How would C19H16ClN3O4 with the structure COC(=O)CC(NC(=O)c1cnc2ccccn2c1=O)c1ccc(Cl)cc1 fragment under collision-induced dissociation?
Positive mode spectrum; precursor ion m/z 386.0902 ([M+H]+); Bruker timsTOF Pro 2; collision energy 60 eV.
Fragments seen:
- Tall (>30%): 78.0343,155.0265,105.0452,91.0547
- Medium (5-30%): 173.0351,125.0156,138.9952
- Short (<5%): 147.0555,119.0609
Ion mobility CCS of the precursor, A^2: 190.3
